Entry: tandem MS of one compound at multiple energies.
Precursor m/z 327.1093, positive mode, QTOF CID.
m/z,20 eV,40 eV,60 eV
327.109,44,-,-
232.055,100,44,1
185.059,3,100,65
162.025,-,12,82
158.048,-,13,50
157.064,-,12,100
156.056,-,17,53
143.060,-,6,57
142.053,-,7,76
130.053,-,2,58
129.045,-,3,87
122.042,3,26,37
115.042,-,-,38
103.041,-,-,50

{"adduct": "[M+H]+", "fragments": "232.055 C11H10N3OS+; 185.059 C10H7N3O+; 143.060 C9H7N2+; 122.042 C4H6F2NO+", "formula": "C14H16F2N4OS", "smiles": "FC(F)CN(C)C(=O)Nc1c(SC)cnn1-c1ccccc1"}
